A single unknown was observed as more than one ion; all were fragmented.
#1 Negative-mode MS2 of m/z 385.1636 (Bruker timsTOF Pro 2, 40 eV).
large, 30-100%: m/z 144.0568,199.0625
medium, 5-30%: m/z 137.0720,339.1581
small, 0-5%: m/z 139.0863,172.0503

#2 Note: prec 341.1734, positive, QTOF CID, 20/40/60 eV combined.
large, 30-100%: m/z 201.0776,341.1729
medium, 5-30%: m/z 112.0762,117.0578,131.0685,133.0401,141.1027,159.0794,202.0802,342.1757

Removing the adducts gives 340.1654 from 385.1636 as [M+HCOO]-; 340.1661 from 341.1734 as [M+H]+.
FORMULA: C17H20N6O2
FRAGMENTS: from the [M+H]+ precursor, 201.0776 C10H9N4O+, 141.1027 C7H13N2O+, 133.0401 C7H5N2O+, 112.0762 C6H10NO+
SMILES: O=C1CC2(CCN(C(=O)NCc3ccnc(-n4cccn4)c3)C2)CN1
